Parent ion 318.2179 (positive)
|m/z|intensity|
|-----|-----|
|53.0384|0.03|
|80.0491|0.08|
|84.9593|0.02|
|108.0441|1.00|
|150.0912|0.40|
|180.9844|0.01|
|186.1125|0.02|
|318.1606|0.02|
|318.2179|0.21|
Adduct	[M+H]+
Neutral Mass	317.2103
Formula	C18H27N3O2
Fragments	150.0912 C9H12NO+, 108.0441 C6H6NO+, 80.0491 C5H6N+, 53.0384 C4H5+
Rdbe	7
Smiles	CCCOc1ccc(CN2CCC(NC(=O)C3CCC3)C2)cn1
Name	N-{1-[(6-PROPOXYPYRIDIN-3-YL)METHYL]PYRROLIDIN-3-YL}CYCLOBUTANECARBOXAMIDE
Instrument	Orbitrap ID-X
Collision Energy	stepped or merged NCE 20/30/60
